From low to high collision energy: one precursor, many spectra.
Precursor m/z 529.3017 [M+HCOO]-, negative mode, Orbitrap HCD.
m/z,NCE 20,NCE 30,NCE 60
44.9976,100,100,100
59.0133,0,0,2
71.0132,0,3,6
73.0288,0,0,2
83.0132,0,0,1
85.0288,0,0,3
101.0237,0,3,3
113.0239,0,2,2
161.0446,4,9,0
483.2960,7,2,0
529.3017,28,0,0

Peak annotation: 44.9976 CHO2-
Based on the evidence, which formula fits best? C26H44O8
To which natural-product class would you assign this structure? Terpenoids; Diterpenoids; Pimarane and Isopimarane diterpenoids
Identify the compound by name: Darutoside
Identify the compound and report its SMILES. CC1(C(O)CO)C=C2CCC3C(C)(C)C(OC4OC(CO)C(O)C(O)C4O)CCC3(C)C2CC1
